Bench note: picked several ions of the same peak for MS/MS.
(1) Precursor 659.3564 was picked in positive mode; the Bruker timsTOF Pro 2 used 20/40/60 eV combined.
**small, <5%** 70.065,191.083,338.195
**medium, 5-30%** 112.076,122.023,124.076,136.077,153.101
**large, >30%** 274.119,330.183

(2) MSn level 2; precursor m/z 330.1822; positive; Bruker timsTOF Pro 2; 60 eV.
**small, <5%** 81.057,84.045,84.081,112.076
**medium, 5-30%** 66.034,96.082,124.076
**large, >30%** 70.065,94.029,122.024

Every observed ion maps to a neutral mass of 329.1746 from 659.3564 as [2M+H]+; 329.1749 from 330.1822 as [M+H]+.
{"formula": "C18H23N3O3", "fragments": "from the [2M+H]+ precursor, 330.183 C18H24N3O3+, 274.119 C14H16N3O3+, 153.101 C8H13N2O+, 124.076 C7H10NO+, 122.023 C6H4NO2+", "smiles": "Cc1cc(C2CCCN2C(=O)c2ccc(OCC(C)C)nc2)on1"}
